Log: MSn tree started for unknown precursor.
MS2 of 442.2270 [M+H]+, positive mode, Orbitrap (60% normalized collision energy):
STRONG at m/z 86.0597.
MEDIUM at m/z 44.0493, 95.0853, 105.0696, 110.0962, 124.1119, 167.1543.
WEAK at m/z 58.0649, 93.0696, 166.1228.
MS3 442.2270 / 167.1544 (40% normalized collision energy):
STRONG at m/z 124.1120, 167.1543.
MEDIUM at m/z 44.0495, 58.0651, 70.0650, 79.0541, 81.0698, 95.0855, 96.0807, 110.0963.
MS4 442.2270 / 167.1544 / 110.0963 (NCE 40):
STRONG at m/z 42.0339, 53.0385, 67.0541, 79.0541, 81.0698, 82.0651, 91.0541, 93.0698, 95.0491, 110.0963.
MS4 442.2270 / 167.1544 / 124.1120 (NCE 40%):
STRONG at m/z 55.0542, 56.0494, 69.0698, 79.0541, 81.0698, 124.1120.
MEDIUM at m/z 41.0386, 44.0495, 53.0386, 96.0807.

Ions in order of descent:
C23H32N5O2S+, minus C13H13N3O2S gives C10H19N2+, minus C3H7N gives C7H12N+
C23H32N5O2S+, minus C13H13N3O2S gives C10H19N2+, minus C2H5N gives C8H14N+
Formula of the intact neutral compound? C23H31N5O2S
2D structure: CC(=O)N1CCN(Cc2nnc(C(=O)NCc3ccc(C)cc3)s2)CC12CCCCC2
